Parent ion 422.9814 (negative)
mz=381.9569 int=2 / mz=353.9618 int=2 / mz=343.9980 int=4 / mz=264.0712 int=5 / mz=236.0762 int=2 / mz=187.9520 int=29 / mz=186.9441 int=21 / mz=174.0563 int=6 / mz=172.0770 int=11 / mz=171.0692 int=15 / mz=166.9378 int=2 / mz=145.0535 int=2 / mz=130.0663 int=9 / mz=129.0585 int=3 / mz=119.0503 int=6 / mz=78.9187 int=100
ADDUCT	[M-H]-
FORMULA	C17H14BrFN2O3S
FRAGMENTS	187.9520 C6H4BrFN-, 172.0770 C11H10NO-, 171.0692 C11H9NO-, 130.0663 C9H8N-, 78.9187 Br-
SMILES	Cc1noc(C)c1-c1ccc(S(=O)(=O)Nc2ccc(Br)cc2F)cc1
NAME	N-(4-BROMO-2-FLUOROPHENYL)-4-(3,5-DIMETHYL-1,2-OXAZOL-4-YL)BENZENE-1-SULFONAMIDE
INSTRUMENT	Orbitrap ID-X
COLLISION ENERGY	NCE 60%
